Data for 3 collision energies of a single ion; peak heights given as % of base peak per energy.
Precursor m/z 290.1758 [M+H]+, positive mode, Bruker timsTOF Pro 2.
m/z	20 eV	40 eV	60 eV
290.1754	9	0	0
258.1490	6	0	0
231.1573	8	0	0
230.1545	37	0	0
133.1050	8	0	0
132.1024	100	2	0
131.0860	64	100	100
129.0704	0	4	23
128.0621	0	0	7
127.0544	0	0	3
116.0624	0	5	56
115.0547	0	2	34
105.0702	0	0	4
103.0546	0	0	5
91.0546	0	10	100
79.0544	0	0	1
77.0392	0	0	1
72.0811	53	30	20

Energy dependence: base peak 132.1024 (C6H14NO2+) at low CE -> 131.0860 (C10H11+) at high CE.
Question: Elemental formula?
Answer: C17H23NO3
Question: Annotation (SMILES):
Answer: N(C(=O)Cc1ccc2c(c1)CCC2)C(C(=O)OC)C(C)C
